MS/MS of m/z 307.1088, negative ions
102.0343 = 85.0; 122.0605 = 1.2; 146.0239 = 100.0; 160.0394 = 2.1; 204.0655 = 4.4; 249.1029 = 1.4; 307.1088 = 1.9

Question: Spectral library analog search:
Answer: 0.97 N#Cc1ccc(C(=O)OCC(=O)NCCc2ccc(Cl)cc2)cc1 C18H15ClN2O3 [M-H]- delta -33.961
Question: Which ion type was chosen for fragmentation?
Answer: [M-H]-
Question: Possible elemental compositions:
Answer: C18H16N2O3 (-0.1 ppm), C16H18F2N2S (+0.7 ppm), C13H25ClN2S2 (+4.2 ppm); 23 CHNOPSFCl formulas within 5 ppm
Question: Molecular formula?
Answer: C18H16N2O3
Question: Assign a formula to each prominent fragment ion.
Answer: 204.0655 C11H10NO3-; 146.0239 C8H4NO2-; 102.0343 C7H4N-
Question: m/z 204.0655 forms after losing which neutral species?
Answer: C7H5N
Question: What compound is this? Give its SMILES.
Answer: N#Cc1cccc(C(=O)OCC(=O)NCCc2ccccc2)c1
Question: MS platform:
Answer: Orbitrap ID-X
Question: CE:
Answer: merged NCE 15/20/60
